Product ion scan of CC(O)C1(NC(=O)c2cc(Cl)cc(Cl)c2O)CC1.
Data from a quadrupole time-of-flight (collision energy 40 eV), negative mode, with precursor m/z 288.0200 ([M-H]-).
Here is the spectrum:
89.003 <0.16>
124.980 <1.00>
159.949 <0.43>
160.957 <0.86>
179.986 <0.14>
185.952 <0.12>
187.944 <0.14>
194.000 <0.09>
223.003 <0.09>
229.977 <0.07>
258.980 <0.11>
288.021 <0.06>
CCS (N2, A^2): 162.2
